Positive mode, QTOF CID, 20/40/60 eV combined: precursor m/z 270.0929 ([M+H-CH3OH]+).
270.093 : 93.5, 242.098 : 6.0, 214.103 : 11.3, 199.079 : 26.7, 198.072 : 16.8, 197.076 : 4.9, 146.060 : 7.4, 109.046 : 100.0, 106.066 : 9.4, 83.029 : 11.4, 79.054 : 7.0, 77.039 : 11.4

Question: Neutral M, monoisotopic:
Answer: 301.1114
Question: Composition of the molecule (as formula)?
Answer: C17H16FNO3
Question: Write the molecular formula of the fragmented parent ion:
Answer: C16H13FNO2+
Question: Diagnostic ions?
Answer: 109.046 = fluorobenzyl; 77.039 = phenyl
Question: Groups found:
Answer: ester, amide, methoxy, benzene ring, aryl fluoride
Question: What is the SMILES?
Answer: O=C(Cc1ccc(F)cc1)Nc1cc(C(=O)OC)ccc1C
Question: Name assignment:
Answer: methyl 3-[2-(4-fluorophenyl)acetamido]-4-methylbenzoate
